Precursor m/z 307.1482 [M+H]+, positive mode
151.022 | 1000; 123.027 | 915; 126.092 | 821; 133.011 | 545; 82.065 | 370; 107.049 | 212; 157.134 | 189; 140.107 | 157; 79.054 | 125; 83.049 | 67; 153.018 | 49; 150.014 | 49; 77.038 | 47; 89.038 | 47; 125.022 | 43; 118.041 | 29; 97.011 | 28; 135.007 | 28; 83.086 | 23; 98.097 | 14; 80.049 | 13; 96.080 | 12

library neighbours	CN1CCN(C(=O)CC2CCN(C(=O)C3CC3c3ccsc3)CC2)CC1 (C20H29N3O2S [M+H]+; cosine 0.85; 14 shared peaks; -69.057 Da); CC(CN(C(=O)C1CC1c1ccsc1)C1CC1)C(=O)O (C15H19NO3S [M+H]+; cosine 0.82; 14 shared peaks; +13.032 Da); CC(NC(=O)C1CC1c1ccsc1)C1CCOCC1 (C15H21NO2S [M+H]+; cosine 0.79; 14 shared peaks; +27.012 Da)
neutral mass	306.1402
candidate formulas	C16H22N2O2S (+2.4 ppm), C11H23ClN6S (+5.2 ppm), C8H19ClN10O (-7.4 ppm), C13H26N2O2S2 (-8.6 ppm); 32 CHNOPSFCl formulas within 10 ppm
formula	C16H22N2O2S
fragments	151.022 C8H7OS+; 133.011 C8H5S+; 126.092 C7H12NO+; 123.027 C7H7S+; 82.065 C5H8N+
smiles	CNC(=O)CC1CCN(C(=O)C2CC2c2ccsc2)CC1
name	rac-N-methyl-2-{1-[(1R,2R)-2-(thiophen-3-yl)cyclopropanecarbonyl]piperidin-4-yl}acetamide
instrument	Bruker timsTOF Pro 2
collision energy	40 eV
ccs	172.8
